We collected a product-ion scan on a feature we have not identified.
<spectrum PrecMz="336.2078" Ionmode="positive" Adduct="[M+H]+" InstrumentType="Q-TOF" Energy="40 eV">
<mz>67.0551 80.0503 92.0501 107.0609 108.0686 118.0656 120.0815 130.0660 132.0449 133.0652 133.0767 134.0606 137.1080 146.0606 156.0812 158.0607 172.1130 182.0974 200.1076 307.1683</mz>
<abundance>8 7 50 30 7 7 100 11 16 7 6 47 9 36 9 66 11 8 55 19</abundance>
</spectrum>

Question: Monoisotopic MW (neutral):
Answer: 335.1998
Question: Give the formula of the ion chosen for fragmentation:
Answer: C21H26N3O+
Question: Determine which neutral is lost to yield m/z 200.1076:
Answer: C8H12N2
Question: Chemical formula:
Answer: C21H25N3O
Question: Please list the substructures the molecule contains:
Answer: lactam; secondary amine; benzene ring; pyridine
Question: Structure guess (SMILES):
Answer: CCC(NC1CCC2(CC1)C(=O)Nc1ccccc12)c1ccncc1
